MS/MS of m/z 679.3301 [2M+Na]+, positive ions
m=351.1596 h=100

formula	C18H21FN4O
fragments	351.1596 C18H21FN4NaO+
rdbe	10
instrument	Bruker timsTOF Pro 2
collision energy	20 eV
ccs	246.1
